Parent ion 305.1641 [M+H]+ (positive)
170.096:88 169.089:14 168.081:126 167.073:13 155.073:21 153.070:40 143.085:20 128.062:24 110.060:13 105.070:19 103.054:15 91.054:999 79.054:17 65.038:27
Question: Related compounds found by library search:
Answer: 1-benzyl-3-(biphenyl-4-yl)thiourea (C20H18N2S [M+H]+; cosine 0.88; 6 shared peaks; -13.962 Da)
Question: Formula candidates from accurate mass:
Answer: C15H20F4N2 (+1.8 ppm), C20H20N2O (-2.4 ppm), C13H17FN8 (+2.6 ppm), C14H25ClN2O3 (+4.8 ppm); 11 CHNOPSFCl formulas within 5 ppm
Question: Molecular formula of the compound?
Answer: C20H20N2O
Question: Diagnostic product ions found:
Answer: 91.054 = benzyl/tropylium
Question: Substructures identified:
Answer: amide, benzene ring
Question: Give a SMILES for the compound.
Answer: c1ccccc1CNC(=O)C(Cc1ccccc1)n1cccc1
Question: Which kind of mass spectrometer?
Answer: Orbitrap ID-X
Question: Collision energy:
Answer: NCE 60
